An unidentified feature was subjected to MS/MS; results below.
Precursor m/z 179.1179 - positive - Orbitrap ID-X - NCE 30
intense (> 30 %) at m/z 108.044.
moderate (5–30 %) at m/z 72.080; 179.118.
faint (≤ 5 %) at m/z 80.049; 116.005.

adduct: [M+H]+
formula: C10H14N2O
smiles: CCN(CC)C(=O)c1cccnc1
name: Nikethamide
